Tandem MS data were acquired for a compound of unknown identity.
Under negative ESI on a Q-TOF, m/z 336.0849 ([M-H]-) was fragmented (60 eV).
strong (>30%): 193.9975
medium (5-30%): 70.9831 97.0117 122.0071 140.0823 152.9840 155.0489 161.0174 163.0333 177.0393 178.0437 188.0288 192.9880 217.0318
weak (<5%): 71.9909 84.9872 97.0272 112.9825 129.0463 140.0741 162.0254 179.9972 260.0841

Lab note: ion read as [M-H]-, so M = 336.0849 + 1.0073 = 337.0922 Da.
Mass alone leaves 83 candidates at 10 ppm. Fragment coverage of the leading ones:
C15H19N3O2S2 +0.9 ppm, 99%
C11H15F3N5O2P +1.9 ppm, 91%
C10H14F3N7OS -3.2 ppm, 93%
C12H17F2N3O4S +4.1 ppm, 87%
Final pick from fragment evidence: C15H19N3O2S2, at +0.9 ppm, RDBE 8.
Candidate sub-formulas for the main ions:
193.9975 C8H6N2S2-, loss of C7H12NO2
178.0437 C8H8N3S-, loss of C7H10O2S
163.0333 C8H7N2S-, loss of C7H11NO2S
162.0254 C8H6N2S-, loss of C7H12NO2S
161.0174 C8H5N2S-, loss of C7H13NO2S
97.0117 C5H5S-, loss of C10H13N3O2S
Fragment-to-structure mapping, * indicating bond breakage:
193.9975 *Nc1nc(-c2ccc(C)s2)cs1
97.0117 *c1ccc(C)s1
The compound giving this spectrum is 2-acetamido-3-methyl-N-[4-(5-methylthiophen-2-yl)-1,3-thiazol-2-yl]butanamide, C15H19N3O2S2, SMILES CC(=O)NC(C(=O)Nc1nc(-c2ccc(C)s2)cs1)C(C)C.
